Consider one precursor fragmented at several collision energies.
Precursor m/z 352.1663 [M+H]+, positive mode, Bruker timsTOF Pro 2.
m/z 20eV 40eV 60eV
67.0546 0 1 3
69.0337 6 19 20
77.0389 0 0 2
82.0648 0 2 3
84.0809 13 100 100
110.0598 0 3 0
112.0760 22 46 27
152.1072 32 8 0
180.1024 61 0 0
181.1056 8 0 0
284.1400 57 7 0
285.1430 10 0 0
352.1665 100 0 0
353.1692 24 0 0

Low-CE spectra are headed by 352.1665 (C20H22N3O3+); high-CE spectra are headed by 84.0809 (C5H10N+).
fragments	284.1400 C16H18N3O2+, 152.1072 C9H14NO+, 112.0760 C6H10NO+, 84.0809 C5H10N+, 69.0337 C4H5O+
formula	C20H21N3O3
smiles	C#CCOc1cccc(-c2noc(C3CCCN(C(=O)C4CC4)C3)n2)c1
